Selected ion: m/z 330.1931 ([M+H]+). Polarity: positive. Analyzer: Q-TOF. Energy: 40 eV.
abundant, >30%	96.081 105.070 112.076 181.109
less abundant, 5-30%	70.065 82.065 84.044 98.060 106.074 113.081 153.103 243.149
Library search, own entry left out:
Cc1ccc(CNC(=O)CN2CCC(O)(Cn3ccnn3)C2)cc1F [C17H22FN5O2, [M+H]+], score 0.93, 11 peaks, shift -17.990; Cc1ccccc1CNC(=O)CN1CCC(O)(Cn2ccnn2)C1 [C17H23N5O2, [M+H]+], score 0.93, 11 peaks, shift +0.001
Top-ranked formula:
C17H23N5O2
Proposed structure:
Cc1cccc(CNC(=O)CN2CCC(O)(Cn3ccnn3)C2)c1
